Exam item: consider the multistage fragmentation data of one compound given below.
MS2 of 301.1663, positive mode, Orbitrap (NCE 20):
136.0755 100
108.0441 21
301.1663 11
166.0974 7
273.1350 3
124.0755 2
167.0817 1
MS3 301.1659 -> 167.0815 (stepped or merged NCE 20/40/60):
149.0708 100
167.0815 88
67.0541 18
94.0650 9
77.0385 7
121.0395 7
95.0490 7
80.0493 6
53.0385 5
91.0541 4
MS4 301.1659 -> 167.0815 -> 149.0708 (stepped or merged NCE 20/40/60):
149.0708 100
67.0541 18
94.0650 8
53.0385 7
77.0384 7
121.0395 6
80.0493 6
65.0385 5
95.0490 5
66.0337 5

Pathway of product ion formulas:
C16H21N4O2+ -(C8H10N2)-> C8H11N2O2+ -(H2O)-> C8H9N2O+
Q: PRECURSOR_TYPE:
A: [M+H]+
Q: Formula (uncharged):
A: C16H20N4O2
Q: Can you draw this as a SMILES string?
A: CCOc1ncccc1CNC(=O)c1n[nH]c2c1CCCC2
Q: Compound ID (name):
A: N-[(2-ETHOXYPYRIDIN-3-YL)METHYL]-4,5,6,7-TETRAHYDRO-1H-INDAZOLE-3-CARBOXAMIDE
